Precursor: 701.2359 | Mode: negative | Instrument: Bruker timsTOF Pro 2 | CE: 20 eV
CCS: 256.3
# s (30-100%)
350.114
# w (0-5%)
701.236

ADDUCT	[2M-H]-
FORMULA	C19H17N3O4
FRAGMENTS	350.114 C19H16N3O4-
